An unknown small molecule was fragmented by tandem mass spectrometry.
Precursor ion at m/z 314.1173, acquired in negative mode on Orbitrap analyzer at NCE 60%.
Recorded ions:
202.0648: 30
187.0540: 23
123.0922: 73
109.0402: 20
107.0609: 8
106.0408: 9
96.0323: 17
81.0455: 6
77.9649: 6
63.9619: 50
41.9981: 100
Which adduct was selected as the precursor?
[M-H]-
Formula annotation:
C13H21N3O4S
Q: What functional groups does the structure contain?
amide, sulfonamide, imidazole
Suggested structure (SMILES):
CC(C)c1nc(S(=O)(=O)NC(=O)C2OCCC2C)cn1C
